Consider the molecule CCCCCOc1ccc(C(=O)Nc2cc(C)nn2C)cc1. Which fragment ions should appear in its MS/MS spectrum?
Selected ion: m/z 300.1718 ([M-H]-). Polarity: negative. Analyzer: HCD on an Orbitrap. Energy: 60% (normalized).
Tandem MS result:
       mz    I(rel)       ion
  41.9980        35      CNO-
  92.0261         8
  93.0338        56    C6H5O-
  95.0481         8   C4H5N3-
 108.0560        30   C5H6N3-
 157.0649         5   C11H9O-
 185.0709       100 C11H9N2O-
 187.0501        16
 188.0579         7
 213.0657         5 C12H9N2O2-
 228.0767        58 C12H10N3O2-
 229.0846         6 C12H11N3O2-
